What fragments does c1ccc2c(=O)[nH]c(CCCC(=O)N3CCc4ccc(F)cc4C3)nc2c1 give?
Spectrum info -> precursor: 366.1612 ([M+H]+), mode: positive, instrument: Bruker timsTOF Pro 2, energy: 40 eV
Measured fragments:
{"mz": 215.0821, "i": 499}(C12H11N2O2+) {"mz": 206.0986, "i": 63}(C12H13FNO+) {"mz": 187.0871, "i": 1000}(C11H11N2O+) {"mz": 173.0719, "i": 108} {"mz": 161.0721, "i": 37} {"mz": 152.0877, "i": 81}(C9H11FN+)
